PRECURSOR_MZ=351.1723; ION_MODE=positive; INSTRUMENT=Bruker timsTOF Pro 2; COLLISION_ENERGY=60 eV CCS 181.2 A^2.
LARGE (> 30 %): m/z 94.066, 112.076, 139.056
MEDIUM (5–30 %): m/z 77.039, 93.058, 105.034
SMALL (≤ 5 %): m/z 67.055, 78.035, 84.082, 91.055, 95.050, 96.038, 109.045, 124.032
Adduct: [M+H]+. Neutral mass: 350.1642. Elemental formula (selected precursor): C18H24FN2O4+. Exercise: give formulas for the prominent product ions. 139.056 C8H8FO+, 112.076 C6H10NO+, 105.034 C7H5O+, 96.038 C6H5F+, 84.082 C5H10N+. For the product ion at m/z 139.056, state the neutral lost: C10H16N2O3. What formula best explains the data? C18H23FN2O4. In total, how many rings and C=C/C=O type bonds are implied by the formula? 8. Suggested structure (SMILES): COc1ccc(CC(=O)N2C(C(=O)N(C)C)CC3OCCC32)cc1F.
